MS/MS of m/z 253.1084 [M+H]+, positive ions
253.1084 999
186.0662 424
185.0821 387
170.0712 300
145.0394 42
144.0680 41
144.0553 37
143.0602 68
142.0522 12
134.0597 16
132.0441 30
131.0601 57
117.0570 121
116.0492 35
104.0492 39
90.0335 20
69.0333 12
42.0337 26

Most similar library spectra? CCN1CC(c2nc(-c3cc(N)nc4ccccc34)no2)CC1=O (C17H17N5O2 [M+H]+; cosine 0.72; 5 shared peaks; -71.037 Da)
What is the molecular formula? C14H12N4O
Note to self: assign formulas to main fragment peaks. 185.0821 C10H9N4+; 143.0602 C9H7N2+; 131.0601 C8H7N2+
Groups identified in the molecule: benzene ring, imidazole
Structural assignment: c1cc(-c2noc(C3CC3)n2)cc(-n2ccnc2)c1
Instrument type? Orbitrap ID-X
Which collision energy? stepped or merged NCE 20/45/60
